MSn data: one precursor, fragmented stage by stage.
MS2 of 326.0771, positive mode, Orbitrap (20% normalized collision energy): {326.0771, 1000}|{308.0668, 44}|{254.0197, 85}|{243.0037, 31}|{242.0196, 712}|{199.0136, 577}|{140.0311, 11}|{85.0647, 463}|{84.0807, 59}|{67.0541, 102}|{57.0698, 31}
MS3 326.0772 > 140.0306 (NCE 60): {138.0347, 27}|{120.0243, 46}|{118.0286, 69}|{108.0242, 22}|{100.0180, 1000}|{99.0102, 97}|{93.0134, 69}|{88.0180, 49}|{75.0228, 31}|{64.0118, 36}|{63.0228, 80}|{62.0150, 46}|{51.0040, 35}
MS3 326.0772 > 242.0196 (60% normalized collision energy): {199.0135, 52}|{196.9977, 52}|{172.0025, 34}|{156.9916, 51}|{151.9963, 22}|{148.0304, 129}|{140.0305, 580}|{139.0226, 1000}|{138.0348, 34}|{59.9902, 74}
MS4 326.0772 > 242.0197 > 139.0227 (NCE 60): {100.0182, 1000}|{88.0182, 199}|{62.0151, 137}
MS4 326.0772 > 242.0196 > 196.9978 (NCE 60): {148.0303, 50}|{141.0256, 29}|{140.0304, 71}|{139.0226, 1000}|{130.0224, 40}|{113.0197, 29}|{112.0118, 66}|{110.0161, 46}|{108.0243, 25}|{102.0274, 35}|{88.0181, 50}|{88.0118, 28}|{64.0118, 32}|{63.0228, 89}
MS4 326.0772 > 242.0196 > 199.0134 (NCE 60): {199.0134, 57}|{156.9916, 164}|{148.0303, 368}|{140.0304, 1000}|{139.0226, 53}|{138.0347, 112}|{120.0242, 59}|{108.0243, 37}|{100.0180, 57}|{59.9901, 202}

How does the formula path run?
C14H14F2N3O2S+ -(C5H8O)-> C9H6F2N3OS+ -(CH3NO)-> C8H3F2N2S+
C14H14F2N3O2S+ -(C5H8O)-> C9H6F2N3OS+ -(CHNO)-> C8H5F2N2S+
adduct	[M+H]+
formula	C14H13F2N3O2S
smiles	O=C(NCC1CCCO1)c1nnc(-c2c(F)cccc2F)s1
